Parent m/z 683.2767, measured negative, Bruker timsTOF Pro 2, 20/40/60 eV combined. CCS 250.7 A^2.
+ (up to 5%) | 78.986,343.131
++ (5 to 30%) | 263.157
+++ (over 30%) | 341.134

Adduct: [2M-H]-
Neutral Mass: 342.1413
Formula: C16H23FN2O3S
Precursor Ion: C32H45F2N4O6S2-
Smiles: CC(NS(C)(=O)=O)C(=O)NC(c1cccc(F)c1)C1CCCC1
